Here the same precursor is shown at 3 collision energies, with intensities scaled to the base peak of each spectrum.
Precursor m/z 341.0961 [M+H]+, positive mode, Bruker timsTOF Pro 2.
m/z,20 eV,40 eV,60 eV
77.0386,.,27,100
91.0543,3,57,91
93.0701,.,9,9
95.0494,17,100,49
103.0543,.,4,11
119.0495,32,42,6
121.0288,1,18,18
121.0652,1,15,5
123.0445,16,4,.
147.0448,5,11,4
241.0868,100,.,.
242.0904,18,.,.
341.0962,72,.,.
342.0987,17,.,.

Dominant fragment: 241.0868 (C15H13O3+) at low energy, 77.0386 (C6H5+) at high energy.
Elemental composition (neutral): C18H16N2O3S
Proposed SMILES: O=C(Nc1nccs1)c1ccccc1OCCOc1ccccc1
Can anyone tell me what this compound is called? 2-(2-phenoxyethoxy)-N-(1,3-thiazol-2-yl)benzamide
